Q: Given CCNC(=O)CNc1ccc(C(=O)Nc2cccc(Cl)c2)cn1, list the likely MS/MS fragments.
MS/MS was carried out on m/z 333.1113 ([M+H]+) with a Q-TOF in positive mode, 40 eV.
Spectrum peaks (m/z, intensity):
strong (30-100%):
260.0591
medium (5-30%):
231.0325, 133.0403
CCS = 187.1
